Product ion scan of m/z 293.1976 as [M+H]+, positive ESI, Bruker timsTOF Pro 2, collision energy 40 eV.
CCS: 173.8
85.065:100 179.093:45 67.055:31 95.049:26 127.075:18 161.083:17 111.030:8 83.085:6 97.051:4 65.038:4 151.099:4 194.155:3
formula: C15H24N4O2
fragments: 179.093 C8H11N4O+, 127.075 C7H11O2+, 95.049 C6H7O+, 85.065 C5H9O+, 67.055 C5H7+
groups: amide, methoxy
smiles: COCCC1(C(=O)Nc2ncn(C3CCCCC3)n2)CC1
